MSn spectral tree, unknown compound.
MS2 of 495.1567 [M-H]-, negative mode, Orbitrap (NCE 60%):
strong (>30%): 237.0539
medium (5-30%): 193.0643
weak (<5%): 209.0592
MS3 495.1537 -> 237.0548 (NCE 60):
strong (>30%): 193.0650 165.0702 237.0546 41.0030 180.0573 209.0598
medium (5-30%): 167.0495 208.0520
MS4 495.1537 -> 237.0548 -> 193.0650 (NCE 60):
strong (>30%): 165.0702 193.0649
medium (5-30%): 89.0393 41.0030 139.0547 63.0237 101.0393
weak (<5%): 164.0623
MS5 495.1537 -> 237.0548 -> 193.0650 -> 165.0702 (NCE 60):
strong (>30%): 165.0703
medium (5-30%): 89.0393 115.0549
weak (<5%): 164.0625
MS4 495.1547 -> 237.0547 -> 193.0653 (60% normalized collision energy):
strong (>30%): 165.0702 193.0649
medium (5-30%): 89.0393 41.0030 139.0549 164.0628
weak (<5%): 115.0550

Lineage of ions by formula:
C29H23N2O6- -(C14H14N2O3)-> C15H9O3- -(CO2)-> C14H9O- -(CO)-> C13H9-
Formula	C29H24N2O6
Name	EiM07-19711
Smiles	CC(Oc1ccc2c(-c3ccccc3)cc(=O)oc2c1)C(=O)NC(Cc1c[nH]c2ccccc12)C(=O)O
